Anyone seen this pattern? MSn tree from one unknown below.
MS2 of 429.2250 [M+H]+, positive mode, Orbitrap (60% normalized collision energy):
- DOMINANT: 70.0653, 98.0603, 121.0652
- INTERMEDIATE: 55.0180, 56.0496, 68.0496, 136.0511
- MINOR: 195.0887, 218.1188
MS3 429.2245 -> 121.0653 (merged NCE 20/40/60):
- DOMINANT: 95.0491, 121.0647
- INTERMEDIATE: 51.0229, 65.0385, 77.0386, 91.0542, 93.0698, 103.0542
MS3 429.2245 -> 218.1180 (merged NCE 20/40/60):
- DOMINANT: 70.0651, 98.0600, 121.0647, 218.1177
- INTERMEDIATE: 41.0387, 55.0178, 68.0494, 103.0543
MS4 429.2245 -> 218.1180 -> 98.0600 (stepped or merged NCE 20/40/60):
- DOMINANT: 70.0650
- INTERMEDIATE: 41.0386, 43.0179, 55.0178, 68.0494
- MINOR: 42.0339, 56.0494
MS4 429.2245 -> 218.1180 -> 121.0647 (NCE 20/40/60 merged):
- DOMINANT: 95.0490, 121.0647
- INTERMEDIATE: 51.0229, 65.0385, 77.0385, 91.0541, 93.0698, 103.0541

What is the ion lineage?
C21H29N6O4+ -(C13H20N6O3)-> C8H9O+
C21H29N6O4+ -(C8H13N5O2)-> C13H16NO2+ -(C8H8O)-> C5H8NO+
C21H29N6O4+ -(C8H13N5O2)-> C13H16NO2+ -(C5H7NO)-> C8H9O+
Best-fit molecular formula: C21H28N6O4
Structure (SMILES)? CNC(=O)Cn1nc(NC(=O)NC(C)c2ccc(OCC(=O)NC3CC3)cc2)cc1C
